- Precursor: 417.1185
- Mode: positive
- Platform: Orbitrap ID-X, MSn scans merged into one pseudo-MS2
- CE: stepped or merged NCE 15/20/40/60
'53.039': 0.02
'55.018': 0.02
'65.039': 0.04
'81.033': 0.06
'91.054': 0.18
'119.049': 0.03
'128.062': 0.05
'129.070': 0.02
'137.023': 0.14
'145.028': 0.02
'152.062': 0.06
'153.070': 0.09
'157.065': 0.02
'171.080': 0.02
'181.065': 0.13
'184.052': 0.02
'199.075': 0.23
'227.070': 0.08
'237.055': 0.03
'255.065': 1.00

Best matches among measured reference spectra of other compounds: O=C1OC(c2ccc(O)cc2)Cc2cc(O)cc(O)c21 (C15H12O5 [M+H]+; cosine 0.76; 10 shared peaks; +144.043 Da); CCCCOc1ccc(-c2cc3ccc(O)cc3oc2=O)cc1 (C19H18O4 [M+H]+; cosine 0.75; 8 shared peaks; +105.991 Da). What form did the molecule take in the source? [M+H]+. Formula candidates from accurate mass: C21H20O9 (+1.2 ppm), C13H24N2O11S (+2.7 ppm), C14H23ClF6N2OS (-2.8 ppm), C14H24Cl2F2N6S (-3.9 ppm), C11H18F6N4O6 (-4.4 ppm); 124 CHNOPSFCl formulas within 5 ppm. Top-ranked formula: C21H20O9. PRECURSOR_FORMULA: C21H21O9+. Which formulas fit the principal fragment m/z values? 255.065 C15H11O4+; 227.070 C14H11O3+; 81.033 C5H5O+; 65.039 C5H5+. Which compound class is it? Phenylpropanoids and polyketides > Isoflavonoids > Isoflavonoid O-glycosides. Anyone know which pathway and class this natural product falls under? Shikimates and Phenylpropanoids; Isoflavonoids. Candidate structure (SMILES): c1c(OC2OC(CO)C(O)C(O)C2O)ccc2c(=O)c(-c3ccc(O)cc3)coc12. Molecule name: Daidzin.
